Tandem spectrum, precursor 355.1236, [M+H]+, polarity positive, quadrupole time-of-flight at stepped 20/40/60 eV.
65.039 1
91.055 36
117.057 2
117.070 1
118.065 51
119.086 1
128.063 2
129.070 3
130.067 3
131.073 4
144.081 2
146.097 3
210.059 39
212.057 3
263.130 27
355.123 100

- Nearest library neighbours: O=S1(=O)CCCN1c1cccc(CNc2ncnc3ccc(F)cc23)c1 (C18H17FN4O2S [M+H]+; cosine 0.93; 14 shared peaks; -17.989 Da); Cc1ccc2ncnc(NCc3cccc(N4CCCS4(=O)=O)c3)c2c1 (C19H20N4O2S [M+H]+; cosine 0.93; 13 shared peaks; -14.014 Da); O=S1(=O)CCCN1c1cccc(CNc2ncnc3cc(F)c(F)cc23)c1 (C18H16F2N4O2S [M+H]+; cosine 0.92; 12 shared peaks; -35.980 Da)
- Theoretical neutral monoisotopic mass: 354.1150
- Which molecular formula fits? C18H18N4O2S
- Exercise: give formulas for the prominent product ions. 263.130 C16H15N4+, 210.059 C10H12NO2S+, 131.073 C9H9N+, 118.065 C8H8N+, 91.055 C7H7+
- Which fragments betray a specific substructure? 91.055 = benzyl/tropylium
- Functional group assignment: aniline nitrogen, sulfonamide, benzene ring, pyrimidine
- Proper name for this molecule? 2-(3-{[(quinazolin-4-yl)amino]methyl}phenyl)-1lambda6,2-thiazolidine-1,1-dione
- SMILES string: O=S1(=O)CCCN1c1cccc(CNc2ncnc3ccccc23)c1
